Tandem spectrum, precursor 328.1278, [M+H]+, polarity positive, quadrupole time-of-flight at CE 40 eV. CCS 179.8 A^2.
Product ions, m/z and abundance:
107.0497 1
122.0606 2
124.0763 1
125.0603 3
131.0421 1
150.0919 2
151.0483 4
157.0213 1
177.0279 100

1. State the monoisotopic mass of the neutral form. 327.1195
2. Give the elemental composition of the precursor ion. C15H17F3N3O2+
3. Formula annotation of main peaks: 177.0279 C6H4F3N2O+, 151.0483 C5H6F3N2+
4. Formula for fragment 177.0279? C6H4F3N2O+
5. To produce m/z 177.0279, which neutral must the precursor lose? C9H13NO
6. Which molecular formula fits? C15H16F3N3O2
7. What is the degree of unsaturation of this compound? 8
8. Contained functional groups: amide; benzene ring; pyrazole; trifluoromethyl
9. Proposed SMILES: CCOc1cc(NC(=O)c2cnn(CC(F)(F)F)c2)ccc1C
